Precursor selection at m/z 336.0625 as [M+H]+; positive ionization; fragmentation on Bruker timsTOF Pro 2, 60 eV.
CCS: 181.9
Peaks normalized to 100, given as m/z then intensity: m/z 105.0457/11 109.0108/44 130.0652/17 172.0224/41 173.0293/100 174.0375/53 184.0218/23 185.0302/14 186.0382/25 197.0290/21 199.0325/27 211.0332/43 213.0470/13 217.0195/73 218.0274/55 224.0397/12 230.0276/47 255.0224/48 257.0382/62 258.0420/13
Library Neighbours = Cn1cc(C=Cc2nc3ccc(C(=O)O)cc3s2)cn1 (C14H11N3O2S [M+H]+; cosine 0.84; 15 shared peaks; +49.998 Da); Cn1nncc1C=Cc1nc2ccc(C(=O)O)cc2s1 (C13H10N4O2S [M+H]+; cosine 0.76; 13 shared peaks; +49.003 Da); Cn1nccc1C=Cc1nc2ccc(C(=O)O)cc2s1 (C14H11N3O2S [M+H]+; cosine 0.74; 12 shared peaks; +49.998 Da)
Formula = C15H11F2N3O2S
Fragments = 255.0224 C13H7N2O2S+, 224.0397 C13H8N2S+
Groups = carboxylic acid, benzene ring, pyrazole, thiazole
Name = 2-{2-[1-(2,2-difluoroethyl)-1H-pyrazol-4-yl]ethenyl}-1,3-benzothiazole-6-carboxylic acid
Smiles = O=C(O)c1ccc2nc(C=Cc3cnn(CC(F)F)c3)sc2c1
